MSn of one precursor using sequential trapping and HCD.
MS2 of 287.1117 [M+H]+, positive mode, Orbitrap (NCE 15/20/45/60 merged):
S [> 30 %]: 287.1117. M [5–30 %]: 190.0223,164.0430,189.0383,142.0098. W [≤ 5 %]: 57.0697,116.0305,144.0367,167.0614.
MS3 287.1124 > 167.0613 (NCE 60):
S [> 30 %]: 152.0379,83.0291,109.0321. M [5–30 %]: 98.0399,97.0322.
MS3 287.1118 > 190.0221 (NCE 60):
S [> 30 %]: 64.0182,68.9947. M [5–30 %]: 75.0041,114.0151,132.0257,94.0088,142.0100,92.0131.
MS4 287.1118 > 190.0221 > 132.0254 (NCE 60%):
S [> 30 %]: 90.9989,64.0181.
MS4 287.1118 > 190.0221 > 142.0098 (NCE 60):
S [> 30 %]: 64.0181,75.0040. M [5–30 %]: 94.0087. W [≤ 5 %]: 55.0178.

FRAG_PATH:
C12H14F3N4O+ -(C6H11N)-> C6H3F3N3O+ -(FHN2)-> C6H2F2NO+
Which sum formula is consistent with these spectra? C12H13F3N4O. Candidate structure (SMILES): CCC(C)C1=NN(c2ccc(C(F)(F)F)nn2)C(=O)C1.
